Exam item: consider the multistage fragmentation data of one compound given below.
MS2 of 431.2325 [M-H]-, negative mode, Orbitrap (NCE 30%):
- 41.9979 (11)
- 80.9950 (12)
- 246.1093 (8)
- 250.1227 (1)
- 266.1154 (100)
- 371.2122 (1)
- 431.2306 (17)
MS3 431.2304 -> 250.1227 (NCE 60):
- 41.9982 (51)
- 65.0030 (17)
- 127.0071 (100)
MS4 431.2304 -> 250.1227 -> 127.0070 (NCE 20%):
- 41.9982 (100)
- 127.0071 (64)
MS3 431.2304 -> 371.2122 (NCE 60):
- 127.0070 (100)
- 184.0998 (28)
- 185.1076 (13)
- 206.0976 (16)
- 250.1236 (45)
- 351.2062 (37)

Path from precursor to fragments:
C22H31F4N2O2- -(C10H15NO2)-> C12H16F4N-
C22H31F4N2O2- -(C2H4O2)-> C20H27F4N2-
Which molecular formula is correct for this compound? C22H32F4N2O2. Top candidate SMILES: CC(NC(=O)C(F)(F)C(F)(F)C(=O)NC(C)C1CC2CCC1C2)C1CC2CCC1C2.
